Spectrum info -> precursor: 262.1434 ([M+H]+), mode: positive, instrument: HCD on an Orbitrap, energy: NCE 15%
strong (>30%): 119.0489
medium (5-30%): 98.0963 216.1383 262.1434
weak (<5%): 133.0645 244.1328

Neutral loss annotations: CH2O2 (formic acid (or H2O + CO)) to 216.1383. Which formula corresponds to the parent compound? C15H19NO3. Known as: 1-(2-methylbenzamido)cyclohexane-1-carboxylic acid. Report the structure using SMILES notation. Cc1ccccc1C(=O)NC1(C(=O)O)CCCCC1.
